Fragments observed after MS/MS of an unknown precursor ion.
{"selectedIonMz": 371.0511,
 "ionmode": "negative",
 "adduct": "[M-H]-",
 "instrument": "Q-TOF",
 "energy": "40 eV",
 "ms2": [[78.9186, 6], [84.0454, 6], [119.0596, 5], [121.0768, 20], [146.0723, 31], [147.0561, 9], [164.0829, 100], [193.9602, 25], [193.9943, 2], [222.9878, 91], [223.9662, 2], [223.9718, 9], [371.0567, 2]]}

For [M-H]- the neutral molecule weighs 371.0511 + 1.0073 = 372.0584.
Elemental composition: C17H17BrN4O, -0.5 ppm, RDBE 11.
Reading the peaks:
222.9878 C9H8BrN2-, loss of C8H8N2O
193.9602 C8H5BrN-, loss of C9H11N3O
164.0829 C8H10N3O-, loss of C9H6BrN
147.0561 C8H7N2O-, loss of C9H9BrN2
146.0723 C8H8N3-, loss of C9H8BrNO
121.0768 C7H9N2-, loss of C10H7BrN2O
119.0596 C7H7N2-, loss of C10H9BrN2O
84.0454 C4H6NO-, loss of C13H10BrN3
78.9186 Br-, loss of C17H16N4O; bromide
Substructure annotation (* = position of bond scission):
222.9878 *NCc1cc2cc(Br)ccc2[nH]1
193.9602 *c1cc2cc(Br)ccc2[nH]1
164.0829 *NC(=O)C1CCn2cncc2C1
147.0561 *C(=O)C1CCn2cncc2C1
The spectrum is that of N-[(5-bromo-1H-indol-2-yl)methyl]-5H,6H,7H,8H-imidazo[1,5-a]pyridine-7-carboxamide, C17H17BrN4O, SMILES O=C(NCc1cc2cc(Br)ccc2[nH]1)C1CCn2cncc2C1.
